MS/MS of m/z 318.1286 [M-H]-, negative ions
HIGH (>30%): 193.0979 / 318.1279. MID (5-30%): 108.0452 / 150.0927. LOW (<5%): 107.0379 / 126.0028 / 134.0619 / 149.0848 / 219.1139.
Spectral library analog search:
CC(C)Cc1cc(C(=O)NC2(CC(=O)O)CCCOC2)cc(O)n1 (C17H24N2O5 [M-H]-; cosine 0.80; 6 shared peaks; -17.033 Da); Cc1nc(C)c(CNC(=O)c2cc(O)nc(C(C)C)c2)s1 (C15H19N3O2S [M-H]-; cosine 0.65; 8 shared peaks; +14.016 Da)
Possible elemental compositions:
C9H21N9S2 (-0.8 ppm), C16H21N3O2S (+1.3 ppm), C10H24Cl2FN5O (+5.3 ppm), C18H19F2NO2 (-7.9 ppm); 40 CHNOPSFCl formulas within 10 ppm
So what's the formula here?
C16H21N3O2S
What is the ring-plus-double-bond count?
8
Top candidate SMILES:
N(C(=O)c1cc(O)nc(CC(C)C)c1)C(C)c1cnc(C)s1
Compound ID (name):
2-hydroxy-N-[1-(2-methyl-1,3-thiazol-5-yl)ethyl]-6-(2-methylpropyl)pyridine-4-carboxamide
Which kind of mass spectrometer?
Bruker timsTOF Pro 2
Collision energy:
stepped 20/40/60 eV
CCS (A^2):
190.9
